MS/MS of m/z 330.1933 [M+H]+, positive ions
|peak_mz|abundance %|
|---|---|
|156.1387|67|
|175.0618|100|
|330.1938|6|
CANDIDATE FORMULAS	C12H26F3N5S (-0.2 ppm), C17H23N5O2 (+2.6 ppm), C14H27ClF3N3 (+4.4 ppm), C13H29ClFN3O3 (-6.5 ppm); 26 CHNOPSFCl formulas within 10 ppm
FORMULA	C17H23N5O2
FRAGMENTS	175.0618 C8H7N4O+; 156.1387 C9H18NO+
RDBE	9
GROUPS	urea; pyrazole; pyrimidine
SMILES	C(C1CCOCC1)C1CN(C(=O)Nc2ccnc3cc(C)nn23)C1
INSTRUMENT	Bruker timsTOF Pro 2
COLLISION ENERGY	20 eV
CCS	190.6
